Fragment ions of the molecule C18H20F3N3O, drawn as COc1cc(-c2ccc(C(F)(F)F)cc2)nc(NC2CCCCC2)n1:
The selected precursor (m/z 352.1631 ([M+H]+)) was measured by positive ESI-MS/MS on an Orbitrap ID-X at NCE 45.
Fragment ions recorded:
TALL (above 30% of base peak): 270.0854 [C12H11F3N3O+] | MEDIUM (5-30%): 214.0477 55.0540 [C4H7+] 83.0852 [C6H11+] 268.1274 | SHORT (below 5%): 57.0446 253.0592 [C12H8F3N2O+] 267.1237
